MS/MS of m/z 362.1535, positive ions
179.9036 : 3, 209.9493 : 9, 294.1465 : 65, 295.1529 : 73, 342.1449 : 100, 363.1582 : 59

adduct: [M+Na]+
formula: C18H23F2NO3
smiles: C1Cc2cc(OC(F)F)ccc2N(C(=O)CCC2CCCCO2)C1
name: 1-[6-(difluoromethoxy)-1,2,3,4-tetrahydroquinolin-1-yl]-3-(oxan-2-yl)propan-1-one
instrument: Bruker timsTOF Pro 2
collision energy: 40 eV
ccs: 192.5
